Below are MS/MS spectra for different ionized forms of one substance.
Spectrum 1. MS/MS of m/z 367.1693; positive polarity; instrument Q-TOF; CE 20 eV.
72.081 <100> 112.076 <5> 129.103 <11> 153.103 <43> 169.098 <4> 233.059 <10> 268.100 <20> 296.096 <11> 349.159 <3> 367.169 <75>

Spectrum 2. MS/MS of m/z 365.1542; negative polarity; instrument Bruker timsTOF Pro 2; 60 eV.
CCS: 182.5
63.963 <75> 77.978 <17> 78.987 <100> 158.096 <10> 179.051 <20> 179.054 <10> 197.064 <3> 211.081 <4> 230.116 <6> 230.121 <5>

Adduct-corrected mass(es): 366.1620 from 367.1693 as [M+H]+, 366.1615 from 365.1542 as [M-H]-.
formula: C18H26N2O4S
fragments: from the [M+H]+ precursor, 296.096 C14H18NO4S+; 268.100 C13H18NO3S+; 153.103 C8H13N2O+; 129.103 C6H13N2O+; 72.081 C4H10N+
smiles: Cc1cc(C)c(C)c(S(=O)(=O)CC(=O)NCC(=O)N2CCCC2)c1C
